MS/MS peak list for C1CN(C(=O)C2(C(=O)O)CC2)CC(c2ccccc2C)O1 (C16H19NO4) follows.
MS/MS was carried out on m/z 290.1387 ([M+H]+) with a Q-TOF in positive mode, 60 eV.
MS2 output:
77.040 = 10 C6H5+;
91.055 = 76 C7H7+;
95.014 = 51 C5H3O2+;
103.055 = 11 C8H7+;
105.071 = 47 C8H9+;
115.055 = 100 C9H7+;
116.063 = 52 C9H8+;
119.073 = 11 C8H9N+;
128.063 = 38 C10H8+;
129.071 = 13 C10H9+;
130.066 = 67 C9H8N+;
132.082 = 29 C9H10N+;
133.089 = 17 C9H11N+;
143.074 = 16 C10H9N+;
144.081 = 28 C10H10N+
